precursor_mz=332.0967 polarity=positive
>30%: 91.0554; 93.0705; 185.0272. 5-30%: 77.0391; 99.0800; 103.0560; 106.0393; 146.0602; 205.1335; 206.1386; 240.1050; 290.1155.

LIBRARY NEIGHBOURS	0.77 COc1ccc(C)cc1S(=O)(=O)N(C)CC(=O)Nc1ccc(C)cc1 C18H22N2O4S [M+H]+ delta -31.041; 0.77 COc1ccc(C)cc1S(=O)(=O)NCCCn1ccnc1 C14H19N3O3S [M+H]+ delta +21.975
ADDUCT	[M+H-H2O]+
FORMULA	C17H19NO5S
FRAGMENTS	185.0272 C8H9O3S+; 93.0705 C7H9+; 91.0554 C7H7+
DIAGNOSTIC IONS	91.0554 = benzyl/tropylium, 77.0391 = phenyl
SMILES	COc1ccc(C)cc1S(=O)(=O)NCc1ccccc1CC(=O)O
INSTRUMENT	Bruker timsTOF Pro 2
COLLISION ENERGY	stepped 20/40/60 eV
CCS	178.2
